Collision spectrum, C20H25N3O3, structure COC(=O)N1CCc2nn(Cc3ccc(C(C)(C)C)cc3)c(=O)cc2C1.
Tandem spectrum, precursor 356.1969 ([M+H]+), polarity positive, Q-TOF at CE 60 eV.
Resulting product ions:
# Mass|Relative intensity|Annotation
117.0703|100|C9H9+
132.0938|84|C10H12+
119.0859|36|C9H11+
105.0702|28|
147.1171|26|C11H15+
91.0543|18|C7H7+
104.0623|8|
115.0546|8|C9H7+
131.0860|7|C10H11+
107.0860|5|
79.0542|3|C6H7+
103.0543|3|
